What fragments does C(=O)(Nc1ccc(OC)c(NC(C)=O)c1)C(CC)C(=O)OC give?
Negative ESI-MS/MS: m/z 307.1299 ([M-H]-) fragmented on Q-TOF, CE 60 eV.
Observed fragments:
strong (>30%): 133.0406 [C7H5N2O-] 159.0562 [C9H7N2O-] 175.0155
medium (5-30%): 69.0356 [C4H5O-] 174.0788 216.0918 [C12H12N2O2-]
weak (<5%): 107.0366 201.0626
Collision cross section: 177.4
